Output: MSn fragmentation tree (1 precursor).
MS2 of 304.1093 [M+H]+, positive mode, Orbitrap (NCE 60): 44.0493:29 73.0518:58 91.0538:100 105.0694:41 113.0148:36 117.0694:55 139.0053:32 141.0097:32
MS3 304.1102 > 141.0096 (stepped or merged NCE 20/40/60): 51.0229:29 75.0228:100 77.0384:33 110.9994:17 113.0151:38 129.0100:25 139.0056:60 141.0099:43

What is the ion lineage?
C17H19ClNO2+ -(C10H13NO)-> C7H6ClO+
FORMULA	C17H18ClNO2
SMILES	O=C(COc1ccc(Cl)cc1)NCCCc1ccccc1
NAME	2-(4-chlorophenoxy)-N-(3-phenylpropyl)acetamide
